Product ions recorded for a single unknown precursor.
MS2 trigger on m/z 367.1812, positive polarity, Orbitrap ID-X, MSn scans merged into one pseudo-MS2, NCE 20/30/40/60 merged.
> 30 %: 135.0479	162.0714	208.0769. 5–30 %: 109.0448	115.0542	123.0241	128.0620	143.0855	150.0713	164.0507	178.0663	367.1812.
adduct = [M+H-H2O]+
formula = C22H25FN2O3
groups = amide; alcohol; aniline nitrogen; benzene ring; morpholine; aryl fluoride
smiles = O=C(NCC1(C(O)c2ccccc2)CC1)c1cc(F)ccc1N1CCOCC1
